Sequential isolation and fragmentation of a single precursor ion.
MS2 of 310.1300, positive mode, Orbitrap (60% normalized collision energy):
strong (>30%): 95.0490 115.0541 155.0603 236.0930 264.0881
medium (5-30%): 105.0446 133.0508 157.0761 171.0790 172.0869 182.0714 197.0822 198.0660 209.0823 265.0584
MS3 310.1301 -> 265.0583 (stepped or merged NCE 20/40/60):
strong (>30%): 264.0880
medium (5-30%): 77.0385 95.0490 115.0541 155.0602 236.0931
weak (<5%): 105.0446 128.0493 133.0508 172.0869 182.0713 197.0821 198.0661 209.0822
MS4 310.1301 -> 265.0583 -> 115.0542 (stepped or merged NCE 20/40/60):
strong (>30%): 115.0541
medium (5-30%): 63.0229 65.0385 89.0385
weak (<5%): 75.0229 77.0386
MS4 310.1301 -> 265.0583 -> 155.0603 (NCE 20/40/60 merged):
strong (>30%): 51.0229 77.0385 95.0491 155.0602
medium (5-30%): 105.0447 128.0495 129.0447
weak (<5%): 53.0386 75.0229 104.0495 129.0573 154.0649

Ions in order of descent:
C16H16N5O2+ -(C3H9)-> C13H7N5O2+ -(C3N3O2)-> C10H7N2+
Adduct: [M+H]+
Formula: C16H15N5O2
Smiles: c1ccccc1-c1ccc(-n2ncc(C(=O)OCC)c2N)nn1
